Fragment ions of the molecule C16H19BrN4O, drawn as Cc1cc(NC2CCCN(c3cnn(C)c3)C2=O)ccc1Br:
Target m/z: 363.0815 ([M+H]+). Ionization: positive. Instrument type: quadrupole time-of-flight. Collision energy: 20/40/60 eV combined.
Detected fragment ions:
HIGH: 150.104 [C8H12N3+]	238.023 [C11H13BrN+]	363.082 [C16H20BrN4O+] | MID: 108.057 [C5H6N3+]	144.082 [C10H10N+]	184.984 [C7H8BrN+]	345.072 [C16H18BrN4+] | LOW: 110.072 [C5H8N3+]	148.088 [C8H10N3+]	158.097 [C11H12N+]	159.105 [C11H13N+]	168.966 [C7H6Br+]	178.098 [C9H12N3O+]	195.976 [C8H7BrN+]	221.992 [C10H9BrN+]	266.018 [C12H13BrNO+]
